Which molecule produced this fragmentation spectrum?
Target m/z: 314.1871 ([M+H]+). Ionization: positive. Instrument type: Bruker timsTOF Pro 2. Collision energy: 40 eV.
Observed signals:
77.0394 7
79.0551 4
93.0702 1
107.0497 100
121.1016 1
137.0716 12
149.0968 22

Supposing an [M+H]+ ion, M works out to 314.1871 - 1.0073 = 313.1798 Da.
Of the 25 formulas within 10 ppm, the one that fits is C18H23N3O2 (+2.5 ppm, RDBE 9).
Diagnostic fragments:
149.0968 C10H13O+, loss of C8H11N3O
137.0716 C7H9N2O+, loss of C11H15NO
107.0497 C7H7O+, loss of C11H17N3O
79.0551 C6H7+, loss of C12H17N3O2
77.0394 C6H5+, loss of C12H19N3O2; phenyl
Annotation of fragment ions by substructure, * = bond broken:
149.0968 *Cc1cccc(OC(C)C)c1
107.0497 *Cc1cccc(O*)c1
79.0551 *c1cccc(*)c1
77.0394 *c1cccc(*)c1
This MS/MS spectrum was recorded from CC(C)Oc1cccc(Cn2cnc3c(c2=O)CCNCC3)c1, which has the formula C18H23N3O2.
